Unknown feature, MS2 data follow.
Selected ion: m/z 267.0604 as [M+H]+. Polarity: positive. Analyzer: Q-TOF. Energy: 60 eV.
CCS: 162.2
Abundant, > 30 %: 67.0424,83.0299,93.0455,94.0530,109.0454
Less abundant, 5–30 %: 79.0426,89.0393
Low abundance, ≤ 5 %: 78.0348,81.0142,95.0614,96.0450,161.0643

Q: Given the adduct [M+H]+, what is the neutral mass? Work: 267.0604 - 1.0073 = 266.0531 Da.
formula_candidates=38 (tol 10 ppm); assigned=C12H11FN2O2S; error=+2.2 ppm; rdbe=8
Fragment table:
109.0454 C7H6F+, loss of C5H6N2O2S; fluorobenzyl
94.0530 C5H6N2+, loss of C7H6FO2S
Fragment-to-structure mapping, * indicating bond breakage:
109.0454 *c1ccc(F)c(C)c1
94.0530 *Nc1ccncc1
The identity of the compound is Cc1cc(S(=O)(=O)Nc2ccncc2)ccc1F, formula C12H11FN2O2S.
